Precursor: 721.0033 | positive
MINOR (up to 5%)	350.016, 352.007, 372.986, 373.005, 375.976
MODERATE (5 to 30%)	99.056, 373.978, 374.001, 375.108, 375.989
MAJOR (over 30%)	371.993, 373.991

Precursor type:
[2M+Na]+
Monoisotopic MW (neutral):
349.0055
Which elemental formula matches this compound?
C12H13Cl2N3O3S
Putative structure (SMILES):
O=C1NCCN1C1CN(S(=O)(=O)c2cccc(Cl)c2Cl)C1
Title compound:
1-[1-(2,3-dichlorobenzenesulfonyl)azetidin-3-yl]imidazolidin-2-one
Instrument:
Bruker timsTOF Pro 2
Energy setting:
60 eV
